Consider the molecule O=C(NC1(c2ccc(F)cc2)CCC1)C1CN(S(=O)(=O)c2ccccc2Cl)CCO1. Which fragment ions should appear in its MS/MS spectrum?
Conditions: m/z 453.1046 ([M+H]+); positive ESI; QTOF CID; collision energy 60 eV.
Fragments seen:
{"m_z": [174.962,158.968,149.077,147.061,139.007,134.053,129.071,128.062,121.046,111.000,109.045,101.039,100.040,84.045],
 "y": [0.04,0.07,0.54,0.06,0.02,0.09,0.10,0.02,1.00,0.16,0.70,0.11,0.03,0.25],
 "label": ["","","C10H10F+","C10H8F+","","C9H7F+","","C10H8+","C8H6F+","","C7H6F+","","C4H6NO2+","C4H6NO+"]}
Collision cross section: 199.2
